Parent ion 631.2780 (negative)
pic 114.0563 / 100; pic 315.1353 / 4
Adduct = [2M-H]-
Neutral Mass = 316.1423
Formula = C17H20N2O4
Fragments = 315.1353 C17H19N2O4-, 114.0563 C5H8NO2-
Smiles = O=C(O)C1CCCN1C(=O)Cc1ccc(N2CCCC2=O)cc1
Instrument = Bruker timsTOF Pro 2
Collision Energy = 60 eV
Ccs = 237.9
